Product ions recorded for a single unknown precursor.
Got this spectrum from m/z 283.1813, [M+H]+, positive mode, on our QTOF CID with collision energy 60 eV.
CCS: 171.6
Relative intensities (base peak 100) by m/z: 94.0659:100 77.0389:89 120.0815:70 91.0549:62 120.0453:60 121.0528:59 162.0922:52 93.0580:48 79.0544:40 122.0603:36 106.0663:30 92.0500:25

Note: [M+H]+ assumed; M = 283.1813 - 1.0073 = 282.1740 Da.
Filtering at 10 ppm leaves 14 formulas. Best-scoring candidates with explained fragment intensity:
C15H23FN2O2 -1.2 ppm, 100%
C18H22N2O +2.9 ppm, 100%
C11H19FN8 +8.3 ppm, 69%
C15H26N2OS -9.1 ppm, 100%
Equal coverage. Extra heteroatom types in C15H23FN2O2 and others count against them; C18H22N2O stands (+2.9 ppm, RDBE 9).
Sub-formulas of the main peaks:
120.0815 C8H10N+, loss of C10H13NO
120.0453 C7H6NO+, loss of C11H17N
94.0659 C6H8N+, loss of C12H15NO
91.0549 C7H7+, loss of C11H16N2O
77.0389 C6H5+, loss of C12H18N2O; phenyl
Formula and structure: C18H22N2O; c1c(C)ccc(NC(=O)c2cc(C)n(C3CC3)c2C)c1C
Remember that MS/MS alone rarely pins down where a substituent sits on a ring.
